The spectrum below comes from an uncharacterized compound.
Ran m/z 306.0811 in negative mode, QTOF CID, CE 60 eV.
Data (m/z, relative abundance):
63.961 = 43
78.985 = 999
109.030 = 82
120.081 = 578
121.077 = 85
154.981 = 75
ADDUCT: [M-H]-
NEUTRAL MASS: 307.0878
FORMULA: C15H17NO4S
SMILES: Cc1cc(C)cc(NC(=O)CS(=O)(=O)c2ccoc2C)c1
